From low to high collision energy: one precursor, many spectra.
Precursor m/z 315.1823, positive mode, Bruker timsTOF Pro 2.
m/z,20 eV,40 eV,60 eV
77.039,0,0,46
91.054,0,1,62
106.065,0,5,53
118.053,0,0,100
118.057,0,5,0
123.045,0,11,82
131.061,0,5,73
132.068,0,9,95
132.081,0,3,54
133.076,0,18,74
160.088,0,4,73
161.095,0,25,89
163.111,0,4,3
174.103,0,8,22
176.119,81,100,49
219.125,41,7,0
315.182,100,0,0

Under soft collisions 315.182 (C17H23N4O2+) leads; under hard collisions 118.053 (C7H6N2+) leads.
adduct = [M+H]+
fragments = 219.125 C11H15N4O+; 176.119 C10H14N3+; 174.103 C10H12N3+; 160.088 C9H10N3+; 133.076 C8H9N2+; 132.081 C9H10N+; 132.068 C8H8N2+; 131.061 C8H7N2+
formula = C17H22N4O2
smiles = Cc1cc(C)c(C(=O)N2CCCC2c2ccc(N(C)C)nn2)o1
